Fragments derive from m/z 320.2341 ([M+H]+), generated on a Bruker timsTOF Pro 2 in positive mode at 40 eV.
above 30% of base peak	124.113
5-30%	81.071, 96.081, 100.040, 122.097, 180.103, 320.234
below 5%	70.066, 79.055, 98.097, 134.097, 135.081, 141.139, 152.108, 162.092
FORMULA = C18H29N3O2
SMILES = CC(C)(C)c1cnc(CCC(=O)NC2CCN3CCCC3C2)o1
